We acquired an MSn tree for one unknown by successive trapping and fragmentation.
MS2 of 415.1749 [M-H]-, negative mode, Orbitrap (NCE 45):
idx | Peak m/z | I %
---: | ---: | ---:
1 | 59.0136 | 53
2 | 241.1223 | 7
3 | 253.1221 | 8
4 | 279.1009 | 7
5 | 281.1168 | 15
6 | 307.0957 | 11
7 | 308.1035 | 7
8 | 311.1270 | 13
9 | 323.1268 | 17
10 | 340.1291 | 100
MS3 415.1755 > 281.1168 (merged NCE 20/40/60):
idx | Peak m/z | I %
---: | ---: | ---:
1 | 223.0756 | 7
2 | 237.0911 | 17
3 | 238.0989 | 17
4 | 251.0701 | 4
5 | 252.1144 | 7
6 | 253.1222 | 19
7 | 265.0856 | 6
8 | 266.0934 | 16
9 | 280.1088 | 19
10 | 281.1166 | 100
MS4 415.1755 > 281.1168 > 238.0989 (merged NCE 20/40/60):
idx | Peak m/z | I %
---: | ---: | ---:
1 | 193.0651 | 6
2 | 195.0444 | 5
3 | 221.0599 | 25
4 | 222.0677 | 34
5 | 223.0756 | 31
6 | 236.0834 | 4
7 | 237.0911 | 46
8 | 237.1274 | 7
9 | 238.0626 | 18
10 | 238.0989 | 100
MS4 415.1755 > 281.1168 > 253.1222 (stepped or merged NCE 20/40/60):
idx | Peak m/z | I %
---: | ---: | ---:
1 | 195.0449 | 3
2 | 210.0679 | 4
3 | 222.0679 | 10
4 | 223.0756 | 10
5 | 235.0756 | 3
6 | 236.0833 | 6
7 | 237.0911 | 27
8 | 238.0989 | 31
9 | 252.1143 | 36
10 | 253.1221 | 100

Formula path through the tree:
C23H27O7- -(C5H10O4)-> C18H17O3- -(C2H3O)-> C16H14O2-
C23H27O7- -(C5H10O4)-> C18H17O3- -(CO)-> C17H17O2-
Top-ranked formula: C23H28O7
What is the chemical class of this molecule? Lipids and lipid-like molecules > Steroids and steroid derivatives
What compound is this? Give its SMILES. COC(=O)C1(C)C(=O)C=CC2(C)c3c(O)cc(C(C)C)cc3C(O)C(OC(C)=O)C12
Documented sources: Leonurus sibiricus, Chaiturus marrubiastrum
